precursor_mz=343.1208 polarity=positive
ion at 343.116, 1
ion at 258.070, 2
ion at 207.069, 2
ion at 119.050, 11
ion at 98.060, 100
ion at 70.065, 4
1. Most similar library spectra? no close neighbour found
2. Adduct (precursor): [M+H]+
3. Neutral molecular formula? C19H19ClN2O2
4. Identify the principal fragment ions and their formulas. 119.050 C8H7O+; 98.060 C5H8NO+; 70.065 C4H8N+
5. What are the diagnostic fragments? 70.065 = pyrrolinium (proline/pyrrolidine immonium)
6. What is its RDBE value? 11
7. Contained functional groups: amide, lactam, benzene ring, aryl chloride
8. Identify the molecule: N-(3-chlorophenyl)-3-methyl-N-[(2-oxopyrrolidin-1-yl)methyl]benzamide
9. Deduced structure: Cc1cccc(C(=O)N(CN2CCCC2=O)c2cccc(Cl)c2)c1
10. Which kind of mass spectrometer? Orbitrap ID-X
11. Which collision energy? NCE 20%
